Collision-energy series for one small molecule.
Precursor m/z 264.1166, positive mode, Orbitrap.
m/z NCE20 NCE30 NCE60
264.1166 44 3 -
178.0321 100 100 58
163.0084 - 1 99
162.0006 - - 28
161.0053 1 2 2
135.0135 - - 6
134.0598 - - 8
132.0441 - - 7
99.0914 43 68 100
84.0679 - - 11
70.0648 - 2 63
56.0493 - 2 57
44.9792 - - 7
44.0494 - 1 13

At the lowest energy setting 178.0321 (C9H8NOS+) is the base peak; at the highest, 99.0914 (C5H11N2+) is.
Name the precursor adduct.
[M+H]+
Major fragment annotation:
178.0321 C9H8NOS+, 163.0084 C8H5NOS+, 162.0006 C8H4NOS+, 99.0914 C5H11N2+, 84.0679 C4H8N2+, 70.0648 C4H8N+, 56.0493 C3H6N+, 44.0494 C2H6N+
From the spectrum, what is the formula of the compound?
C13H17N3OS
Please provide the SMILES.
COc1ccc2nc(CN3CCNCC3)sc2c1
